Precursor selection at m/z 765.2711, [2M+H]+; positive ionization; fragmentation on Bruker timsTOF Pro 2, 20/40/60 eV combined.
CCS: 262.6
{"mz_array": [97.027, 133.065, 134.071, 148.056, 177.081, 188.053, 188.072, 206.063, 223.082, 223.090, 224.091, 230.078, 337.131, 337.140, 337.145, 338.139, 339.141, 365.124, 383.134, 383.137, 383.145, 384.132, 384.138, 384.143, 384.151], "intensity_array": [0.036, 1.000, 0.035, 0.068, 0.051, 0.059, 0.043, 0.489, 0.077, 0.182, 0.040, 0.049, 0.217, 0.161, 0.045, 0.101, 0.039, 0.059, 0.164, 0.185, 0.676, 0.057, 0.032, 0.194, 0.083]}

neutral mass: 382.1329
formula: C21H19FN2O4
groups: carboxylic acid, amide, benzene ring, indole, aryl fluoride
smiles: O=C(O)C(Cc1c[nH]c2cc(F)ccc12)NC(=O)C1CCOc2ccccc21
